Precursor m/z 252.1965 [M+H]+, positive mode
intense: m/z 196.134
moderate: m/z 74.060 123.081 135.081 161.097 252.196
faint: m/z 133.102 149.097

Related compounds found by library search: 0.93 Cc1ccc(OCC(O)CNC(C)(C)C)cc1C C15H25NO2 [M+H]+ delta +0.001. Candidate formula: C15H25NO2. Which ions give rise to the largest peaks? 196.134 C11H18NO2+; 161.097 C11H13O+; 74.060 C3H8NO+. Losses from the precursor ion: C4H8 (butene) to 196.134. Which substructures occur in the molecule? alcohol, secondary amine, benzene ring. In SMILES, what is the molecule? Cc1cc(C)cc(OCC(O)CNC(C)(C)C)c1. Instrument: Bruker timsTOF Pro 2. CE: 20 eV. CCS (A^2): 165.9.
